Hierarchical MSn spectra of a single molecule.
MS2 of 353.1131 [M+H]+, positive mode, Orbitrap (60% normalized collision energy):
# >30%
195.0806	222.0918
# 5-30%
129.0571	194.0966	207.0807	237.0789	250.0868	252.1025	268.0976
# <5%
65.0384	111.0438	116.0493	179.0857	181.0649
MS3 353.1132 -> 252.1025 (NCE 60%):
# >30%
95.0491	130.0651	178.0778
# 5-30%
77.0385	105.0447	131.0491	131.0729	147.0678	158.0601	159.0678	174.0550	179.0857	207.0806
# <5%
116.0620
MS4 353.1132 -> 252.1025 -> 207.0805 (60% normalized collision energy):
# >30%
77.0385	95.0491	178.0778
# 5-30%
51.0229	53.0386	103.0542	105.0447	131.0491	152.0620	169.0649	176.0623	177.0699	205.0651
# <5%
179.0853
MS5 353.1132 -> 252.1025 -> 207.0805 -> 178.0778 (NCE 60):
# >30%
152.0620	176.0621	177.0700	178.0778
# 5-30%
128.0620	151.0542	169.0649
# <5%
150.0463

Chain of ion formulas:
C19H17N2O5+ -(C3H3NO3)-> C16H14NO2+ -(CH3NO)-> C15H11O+ -(CHO)-> C14H10+
1. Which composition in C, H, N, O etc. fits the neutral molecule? C19H16N2O5
2. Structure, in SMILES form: Cc1nc(C(=O)NCC(=O)O)c(O)c2ccc(Oc3ccccc3)cc12
3. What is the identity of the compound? Roxadustat
